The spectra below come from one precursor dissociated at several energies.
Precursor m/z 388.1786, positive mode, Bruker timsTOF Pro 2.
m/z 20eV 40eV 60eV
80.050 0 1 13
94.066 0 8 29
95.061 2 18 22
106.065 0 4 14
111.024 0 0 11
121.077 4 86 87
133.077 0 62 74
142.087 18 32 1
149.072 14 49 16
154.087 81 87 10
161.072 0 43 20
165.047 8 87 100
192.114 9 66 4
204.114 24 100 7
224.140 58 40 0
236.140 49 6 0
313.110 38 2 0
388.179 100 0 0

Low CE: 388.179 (C19H23FN5O3+) most intense. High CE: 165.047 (C8H6FN2O+) most intense.
adduct	[M+H]+
fragments	313.110 C16H14FN4O2+, 165.047 C8H6FN2O+, 142.087 C7H12NO2+, 106.065 C7H8N+, 94.066 C6H8N+
formula	C19H22FN5O3
smiles	COCCN1C(=O)CC(CNc2nc3cc(F)ccc3o2)C1c1cnn(C)c1
